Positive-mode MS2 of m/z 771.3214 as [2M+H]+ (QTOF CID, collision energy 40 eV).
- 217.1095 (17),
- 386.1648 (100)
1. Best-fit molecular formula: C19H23N5O2S
2. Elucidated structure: c12c(C)noc1ncnc2N1CCC(N(CCC)C(=O)c2cccs2)CC1
